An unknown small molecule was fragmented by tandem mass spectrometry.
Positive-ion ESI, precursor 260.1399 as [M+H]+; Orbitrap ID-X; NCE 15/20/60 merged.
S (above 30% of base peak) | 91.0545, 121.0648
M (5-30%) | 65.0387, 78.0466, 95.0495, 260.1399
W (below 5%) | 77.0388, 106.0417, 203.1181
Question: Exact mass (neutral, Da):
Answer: 259.1321
Question: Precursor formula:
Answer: C14H18N3O2+
Question: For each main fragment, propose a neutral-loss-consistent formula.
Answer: 121.0648 C8H9O+, 95.0495 C6H7O+, 91.0545 C7H7+
Question: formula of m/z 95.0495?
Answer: C6H7O+
Question: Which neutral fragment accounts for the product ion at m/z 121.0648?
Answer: C6H9N3O
Question: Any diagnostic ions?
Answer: 91.0545 = benzyl/tropylium, 77.0388 = phenyl
Question: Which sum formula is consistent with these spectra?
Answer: C14H17N3O2
Question: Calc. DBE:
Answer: 8
Question: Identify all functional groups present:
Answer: amide, methoxy, benzene ring, pyrazole
Question: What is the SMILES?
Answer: COc1cccc(CN(C)C(=O)c2[nH]ncc2C)c1
